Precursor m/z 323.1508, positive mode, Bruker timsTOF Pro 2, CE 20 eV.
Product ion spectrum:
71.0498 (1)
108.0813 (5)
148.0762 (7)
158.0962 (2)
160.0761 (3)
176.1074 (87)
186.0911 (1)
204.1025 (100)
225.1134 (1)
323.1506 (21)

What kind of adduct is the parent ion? [M+H]+
Neutral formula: C18H18N4O2
Detected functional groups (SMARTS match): amide, nitrile, benzene ring, pyridine
SMILES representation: N#Cc1ccc(NCc2cccc(NC(=O)C3CCCO3)c2)nc1
Name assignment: N-(3-{[(5-cyanopyridin-2-yl)amino]methyl}phenyl)oxolane-2-carboxamide
